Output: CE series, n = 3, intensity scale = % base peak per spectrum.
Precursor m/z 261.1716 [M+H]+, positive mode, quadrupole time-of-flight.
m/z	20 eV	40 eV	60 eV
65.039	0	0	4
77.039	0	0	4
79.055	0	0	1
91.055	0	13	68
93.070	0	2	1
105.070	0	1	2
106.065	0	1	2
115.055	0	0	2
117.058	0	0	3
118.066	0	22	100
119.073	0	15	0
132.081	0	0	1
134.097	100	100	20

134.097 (C9H12N+) dominates at low energy and 118.066 (C8H8N+) at high energy.
Anyone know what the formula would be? C14H20N4O
Which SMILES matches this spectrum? CN(Cc1nnc(C)o1)Cc1ccccc1N(C)C
